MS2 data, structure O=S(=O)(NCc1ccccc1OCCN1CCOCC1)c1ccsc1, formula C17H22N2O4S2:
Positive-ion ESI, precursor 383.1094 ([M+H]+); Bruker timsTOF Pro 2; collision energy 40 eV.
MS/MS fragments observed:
114.092/100 <C6H12NO+>
112.076/70 <C6H10NO+>
220.134/47 <C13H18NO2+>
135.081/10 <C9H11O+>
85.053/9 <C4H7NO+>
84.081/8 <C5H10N+>
91.055/3 <C7H7+>
98.061/3 <C5H8NO+>
84.045/3 <C4H6NO+>
107.086/3 <C8H11+>
Collision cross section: 182.5
